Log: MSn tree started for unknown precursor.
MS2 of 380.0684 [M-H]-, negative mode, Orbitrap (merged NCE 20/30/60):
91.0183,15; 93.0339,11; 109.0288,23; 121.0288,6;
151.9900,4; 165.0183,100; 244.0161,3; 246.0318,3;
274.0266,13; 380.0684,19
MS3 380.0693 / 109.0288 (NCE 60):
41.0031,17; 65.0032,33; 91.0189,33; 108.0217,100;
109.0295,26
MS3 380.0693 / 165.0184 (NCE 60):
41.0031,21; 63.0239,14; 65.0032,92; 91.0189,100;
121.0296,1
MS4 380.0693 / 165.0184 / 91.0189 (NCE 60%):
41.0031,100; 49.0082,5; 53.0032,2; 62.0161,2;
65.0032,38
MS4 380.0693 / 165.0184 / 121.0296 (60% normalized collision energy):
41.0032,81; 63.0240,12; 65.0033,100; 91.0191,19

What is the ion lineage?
C21H15ClNO4-, minus C15H10ClNO2 gives C6H5O2-
- What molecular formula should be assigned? C21H16ClNO4
- Structure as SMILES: O=C(Nc1ccc(Cl)cc1C(O)c1ccccc1)c1ccc2c(c1)OCO2
